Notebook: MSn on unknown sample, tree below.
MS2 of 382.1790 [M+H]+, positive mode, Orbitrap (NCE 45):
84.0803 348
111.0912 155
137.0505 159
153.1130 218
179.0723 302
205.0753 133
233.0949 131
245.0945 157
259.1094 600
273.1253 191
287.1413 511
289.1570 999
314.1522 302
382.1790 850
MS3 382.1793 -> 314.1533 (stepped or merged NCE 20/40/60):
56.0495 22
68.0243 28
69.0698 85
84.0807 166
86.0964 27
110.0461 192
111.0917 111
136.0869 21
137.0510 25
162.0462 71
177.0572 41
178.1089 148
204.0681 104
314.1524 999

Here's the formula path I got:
C19H21FN7O+ -(C4H4O)-> C15H17FN7+
{"formula": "C19H20FN7O", "smiles": "Fc1ccc(Nc2nc(NN=Cc3ccco3)nc(N3CCCCC3)n2)cc1"}
